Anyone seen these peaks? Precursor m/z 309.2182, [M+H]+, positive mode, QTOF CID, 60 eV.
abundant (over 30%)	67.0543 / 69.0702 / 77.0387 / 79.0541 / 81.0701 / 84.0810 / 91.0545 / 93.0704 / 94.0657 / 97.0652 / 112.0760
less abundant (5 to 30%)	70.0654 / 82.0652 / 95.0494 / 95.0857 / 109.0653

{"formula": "C17H28N2O3", "fragments": "84.0810 C5H10N+, 77.0387 C6H5+, 67.0543 C5H7+", "smiles": "CC1(C)C(NC(=O)CC2CCCCC(=O)N2)C2CCCOC21", "name": "N-{8,8-dimethyl-2-oxabicyclo[4.2.0]octan-7-yl}-2-(7-oxoazepan-2-yl)acetamide"}
